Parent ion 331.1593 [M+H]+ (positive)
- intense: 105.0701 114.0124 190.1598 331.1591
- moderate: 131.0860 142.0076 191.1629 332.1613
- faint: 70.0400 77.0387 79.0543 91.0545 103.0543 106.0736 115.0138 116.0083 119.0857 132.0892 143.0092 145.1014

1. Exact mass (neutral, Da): 330.1514
2. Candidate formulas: C17H22N4OS (+1.8 ppm), C16H26O5S (+5.8 ppm), C14H26N4OS2 (-8.4 ppm); 46 CHNOPSFCl formulas within 10 ppm
3. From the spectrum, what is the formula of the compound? C17H22N4OS
4. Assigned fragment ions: 190.1598 C13H20N+, 114.0124 C3H4N3S+, 105.0701 C8H9+
5. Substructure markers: 91.0545 = benzyl/tropylium
6. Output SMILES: Cc1ccc(CC2CCCN(C(=O)CSc3nnc[nH]3)C2)cc1
7. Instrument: Bruker timsTOF Pro 2
8. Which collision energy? stepped 20/40/60 eV
9. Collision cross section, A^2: 179.4
